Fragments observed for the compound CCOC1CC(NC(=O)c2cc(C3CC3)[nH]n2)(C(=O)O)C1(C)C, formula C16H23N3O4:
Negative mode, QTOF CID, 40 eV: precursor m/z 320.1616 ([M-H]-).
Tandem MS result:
strong (>30%): 107.061 [C6H7N2-] 176.083 [C9H10N3O-] 120.020 [C5H2N3O-]
medium (5-30%): 161.059 134.049 [C7H6N2O-] 230.130 [C13H16N3O-]
weak (<5%): 132.056 [C7H6N3-] 276.171 [C15H22N3O2-] 65.014 [C3HN2-] 186.114 [C9H16NO3-] 204.114 [C11H14N3O-]
Ion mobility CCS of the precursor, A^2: 197.7
